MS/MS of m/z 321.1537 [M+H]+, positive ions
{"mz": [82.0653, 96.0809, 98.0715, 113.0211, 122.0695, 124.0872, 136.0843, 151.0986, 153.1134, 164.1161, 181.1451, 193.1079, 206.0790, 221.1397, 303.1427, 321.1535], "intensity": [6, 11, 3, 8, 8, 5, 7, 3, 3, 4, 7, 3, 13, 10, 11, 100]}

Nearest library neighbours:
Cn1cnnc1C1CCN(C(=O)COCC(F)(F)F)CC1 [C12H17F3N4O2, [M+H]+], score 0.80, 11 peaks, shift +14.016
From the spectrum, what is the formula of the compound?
C13H19F3N4O2
Identify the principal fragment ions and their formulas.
303.1427 C13H18F3N4O+, 221.1397 C11H17N4O+, 206.0790 C9H11F3NO+, 122.0695 C6H8N3+, 96.0809 C6H10N+
Translate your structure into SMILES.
CCn1cnnc1C1CCN(C(=O)COCC(F)(F)F)CC1
Which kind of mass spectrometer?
Bruker timsTOF Pro 2
Collision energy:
stepped 20/40/60 eV
Collision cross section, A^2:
163.7
